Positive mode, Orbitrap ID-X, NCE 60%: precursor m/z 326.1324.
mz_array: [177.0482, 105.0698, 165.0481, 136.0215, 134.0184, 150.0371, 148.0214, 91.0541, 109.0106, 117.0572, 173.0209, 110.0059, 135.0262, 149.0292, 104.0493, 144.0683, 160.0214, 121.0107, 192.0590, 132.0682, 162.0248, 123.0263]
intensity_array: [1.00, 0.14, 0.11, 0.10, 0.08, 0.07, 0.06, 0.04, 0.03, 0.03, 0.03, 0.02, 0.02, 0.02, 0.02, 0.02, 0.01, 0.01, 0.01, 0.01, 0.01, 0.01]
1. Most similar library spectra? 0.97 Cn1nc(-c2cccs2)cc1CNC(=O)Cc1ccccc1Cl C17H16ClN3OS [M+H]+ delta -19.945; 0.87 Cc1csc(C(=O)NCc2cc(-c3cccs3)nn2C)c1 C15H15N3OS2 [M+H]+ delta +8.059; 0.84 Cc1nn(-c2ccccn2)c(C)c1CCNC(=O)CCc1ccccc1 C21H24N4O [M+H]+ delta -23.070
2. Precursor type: [M+H]+
3. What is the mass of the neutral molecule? 325.1249
4. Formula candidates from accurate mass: C18H19N3OS (+0.7 ppm), C17H21ClFNO2 (+2.0 ppm), C13H14F3N7 (-3.6 ppm), C9H20ClN7O4 (-4.3 ppm); 24 CHNOPSFCl formulas within 5 ppm
5. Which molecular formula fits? C18H19N3OS
6. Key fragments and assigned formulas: 177.0482 C9H9N2S+; 165.0481 C8H9N2S+; 148.0214 C8H6NS+; 105.0698 C8H9+; 91.0541 C7H7+
7. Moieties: amide; benzene ring; thiophene; pyrazole
8. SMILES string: Cn1nc(-c2cccs2)cc1CNC(=O)CCc1ccccc1
